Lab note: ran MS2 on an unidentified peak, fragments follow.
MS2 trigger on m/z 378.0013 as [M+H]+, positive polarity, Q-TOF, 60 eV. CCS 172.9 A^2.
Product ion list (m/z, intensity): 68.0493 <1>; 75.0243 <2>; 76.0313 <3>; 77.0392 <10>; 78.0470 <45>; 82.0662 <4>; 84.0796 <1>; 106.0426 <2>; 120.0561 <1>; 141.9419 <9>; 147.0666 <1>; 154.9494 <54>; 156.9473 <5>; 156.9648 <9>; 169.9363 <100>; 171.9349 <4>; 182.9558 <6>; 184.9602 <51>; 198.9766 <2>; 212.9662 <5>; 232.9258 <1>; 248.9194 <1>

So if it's [M+H]+, the molecule itself is 378.0013 - 1.0073 = 376.9940 Da.
Elemental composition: C13H16BrNO5S, +2.0 ppm, RDBE 6.
Here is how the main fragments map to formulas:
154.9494 C6H4Br+, loss of C7H13NO5S
141.9419 C5H3Br+, loss of C8H14NO5S
82.0662 C5H8N+, loss of C8H9BrO5S
78.0470 C6H6+, loss of C7H11BrNO5S
77.0392 C6H5+, loss of C7H12BrNO5S; phenyl
Q: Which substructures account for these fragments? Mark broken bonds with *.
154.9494 *c1cc(*)cc(Br)c1
82.0662 *C1CCCN(*)C1
These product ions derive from COc1cc(Br)cc(S(=O)(=O)N2CCCC(C(=O)O)C2)c1, molecular formula C13H16BrNO5S.
